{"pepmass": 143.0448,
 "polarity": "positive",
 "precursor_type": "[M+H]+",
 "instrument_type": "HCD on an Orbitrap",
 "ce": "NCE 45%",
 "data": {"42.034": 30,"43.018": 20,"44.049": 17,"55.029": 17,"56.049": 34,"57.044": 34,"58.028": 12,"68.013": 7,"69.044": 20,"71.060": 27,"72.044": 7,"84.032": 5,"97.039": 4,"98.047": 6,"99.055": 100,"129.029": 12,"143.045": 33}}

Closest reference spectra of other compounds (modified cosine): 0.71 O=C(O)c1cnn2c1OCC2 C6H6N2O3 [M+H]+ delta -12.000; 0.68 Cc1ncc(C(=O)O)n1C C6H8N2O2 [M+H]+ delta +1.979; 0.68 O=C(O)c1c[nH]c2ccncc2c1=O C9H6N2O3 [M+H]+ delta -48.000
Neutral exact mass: 142.0378
Candidate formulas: C3H8F2N2S (-0.7 ppm), C5H6N2O3 (-2.2 ppm)
Give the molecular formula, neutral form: C5H6N2O3
Give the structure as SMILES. Cn1c(C(=O)O)c[nH]c1=O
Compound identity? 3-Methyl-2-oxo-2,3-dihydro-1H-imidazole-4-carboxylic acid
